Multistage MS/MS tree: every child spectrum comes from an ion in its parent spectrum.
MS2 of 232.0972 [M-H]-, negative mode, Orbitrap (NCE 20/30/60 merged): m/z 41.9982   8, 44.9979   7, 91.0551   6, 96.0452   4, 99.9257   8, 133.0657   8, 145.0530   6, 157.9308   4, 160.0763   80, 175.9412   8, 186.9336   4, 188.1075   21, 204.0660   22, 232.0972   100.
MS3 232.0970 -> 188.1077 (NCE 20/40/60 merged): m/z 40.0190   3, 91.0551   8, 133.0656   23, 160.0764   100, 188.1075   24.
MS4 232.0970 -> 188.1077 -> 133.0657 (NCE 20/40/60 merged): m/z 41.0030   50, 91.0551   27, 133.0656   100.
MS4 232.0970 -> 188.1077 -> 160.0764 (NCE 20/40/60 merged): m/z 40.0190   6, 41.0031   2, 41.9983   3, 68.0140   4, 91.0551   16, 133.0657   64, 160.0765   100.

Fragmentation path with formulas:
C13H14NO3- -(CO2)-> C12H14NO- -(C3H5N)-> C9H9O-
C13H14NO3- -(CO2)-> C12H14NO- -(C2H4)-> C10H10NO-
1. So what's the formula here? C13H15NO3
2. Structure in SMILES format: N(C(=O)c1cccc(C)c1)C1(C(=O)O)CCC1
